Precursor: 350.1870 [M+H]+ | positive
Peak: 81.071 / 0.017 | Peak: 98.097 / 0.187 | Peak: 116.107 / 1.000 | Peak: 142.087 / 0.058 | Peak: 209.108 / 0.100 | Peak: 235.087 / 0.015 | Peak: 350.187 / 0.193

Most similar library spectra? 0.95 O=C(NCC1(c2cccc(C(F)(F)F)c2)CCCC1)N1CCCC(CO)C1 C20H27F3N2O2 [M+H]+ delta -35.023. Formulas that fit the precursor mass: C14H23N9S (0.0 ppm), C14H28F4NO2P (+1.0 ppm), C21H23N3O2 (+2.0 ppm), C19H28NO3P (-2.7 ppm), C14H20FN9O (+6.4 ppm); 39 CHNOPSFCl formulas within 10 ppm. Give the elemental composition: C21H23N3O2. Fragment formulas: 209.108 C14H13N2+; 116.107 C6H14NO+; 98.097 C6H12N+. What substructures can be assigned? alcohol; urea; benzene ring; indole; piperidine. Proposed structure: CC1CCC(O)CN1C(=O)Nc1c(-c2ccccc2)[nH]c2ccccc12. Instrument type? Bruker timsTOF Pro 2. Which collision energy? 20 eV. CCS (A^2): 185.9.
